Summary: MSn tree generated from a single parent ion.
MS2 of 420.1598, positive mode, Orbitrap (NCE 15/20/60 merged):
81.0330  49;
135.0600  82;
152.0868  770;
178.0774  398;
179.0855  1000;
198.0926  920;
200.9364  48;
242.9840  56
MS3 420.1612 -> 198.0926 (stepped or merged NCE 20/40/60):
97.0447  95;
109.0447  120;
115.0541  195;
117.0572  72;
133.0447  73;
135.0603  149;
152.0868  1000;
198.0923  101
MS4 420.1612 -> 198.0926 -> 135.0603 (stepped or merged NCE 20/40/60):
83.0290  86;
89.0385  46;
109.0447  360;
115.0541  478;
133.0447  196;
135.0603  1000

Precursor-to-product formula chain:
C25H23FNO4+ -(C15H10O2)-> C10H13FNO2+ -(CH5NO2)-> C9H8F+
How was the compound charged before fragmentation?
[M+H]+
Best-fit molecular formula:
C25H22FNO4
Tentative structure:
C(OC(=O)NC(C)(Cc1ccccc1F)C(=O)O)C1c2ccccc2-c2ccccc21
